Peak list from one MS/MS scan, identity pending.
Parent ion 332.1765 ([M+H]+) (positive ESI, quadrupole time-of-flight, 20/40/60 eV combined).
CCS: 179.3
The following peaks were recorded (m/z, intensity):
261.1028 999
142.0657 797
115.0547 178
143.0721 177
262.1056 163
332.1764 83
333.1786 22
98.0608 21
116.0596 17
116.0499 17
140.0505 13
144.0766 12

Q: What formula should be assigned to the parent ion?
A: C21H22N3O+
Q: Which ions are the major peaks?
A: 261.1028 C17H13N2O+; 142.0657 C10H8N+
Q: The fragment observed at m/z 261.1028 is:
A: C17H13N2O+
Q: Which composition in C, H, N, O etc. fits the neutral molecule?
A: C21H21N3O
Q: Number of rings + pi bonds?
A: 13
Q: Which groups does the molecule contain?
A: amide, aniline nitrogen, benzene ring, pyridine, pyrrolidine
Q: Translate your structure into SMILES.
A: c1(CNc2ccc(C(=O)N3CCCC3)cc2)cnc2ccccc2c1
